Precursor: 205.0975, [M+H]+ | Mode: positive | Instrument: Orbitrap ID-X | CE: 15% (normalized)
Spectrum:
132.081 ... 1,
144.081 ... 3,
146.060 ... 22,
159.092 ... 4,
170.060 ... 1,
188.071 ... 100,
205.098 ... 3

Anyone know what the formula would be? C11H12N2O2. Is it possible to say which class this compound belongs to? Indolyl carboxylic acids and derivatives. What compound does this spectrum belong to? tryptophan. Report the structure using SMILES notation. NC(Cc1c[nH]c2ccccc12)C(=O)O. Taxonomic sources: Atractylodes lancea, Solanum lycopersicum, Caenorhabditis elegans and others.
